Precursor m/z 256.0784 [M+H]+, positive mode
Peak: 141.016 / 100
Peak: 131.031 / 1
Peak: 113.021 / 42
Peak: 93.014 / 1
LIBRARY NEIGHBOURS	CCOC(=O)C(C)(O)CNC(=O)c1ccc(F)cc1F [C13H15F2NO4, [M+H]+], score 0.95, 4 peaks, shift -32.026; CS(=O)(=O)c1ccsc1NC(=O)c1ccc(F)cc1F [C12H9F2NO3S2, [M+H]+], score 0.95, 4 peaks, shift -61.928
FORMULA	C12H11F2NO3
SMILES	N(CC(=O)O)(C(=O)c1cc(F)ccc1F)C1CC1
INSTRUMENT	Bruker timsTOF Pro 2
COLLISION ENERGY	20/40/60 eV combined
